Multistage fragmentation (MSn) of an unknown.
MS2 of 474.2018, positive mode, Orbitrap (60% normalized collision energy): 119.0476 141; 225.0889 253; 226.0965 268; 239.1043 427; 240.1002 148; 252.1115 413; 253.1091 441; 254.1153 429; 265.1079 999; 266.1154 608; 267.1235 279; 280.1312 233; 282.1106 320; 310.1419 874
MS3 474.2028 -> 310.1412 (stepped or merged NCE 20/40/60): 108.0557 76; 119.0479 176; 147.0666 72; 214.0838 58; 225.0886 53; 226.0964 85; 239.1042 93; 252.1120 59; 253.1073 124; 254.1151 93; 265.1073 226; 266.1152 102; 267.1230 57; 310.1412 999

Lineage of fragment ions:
C20H28N9O3S+ -(C5H12N2O2S)-> C15H16N7O+
What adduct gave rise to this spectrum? [M+H]+. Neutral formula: C20H27N9O3S. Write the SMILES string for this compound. CS(=O)(=O)N1CCN(Cc2cn3cc(-c4cnc(N)nc4)nc(N4CCOCC4)c3n2)CC1.
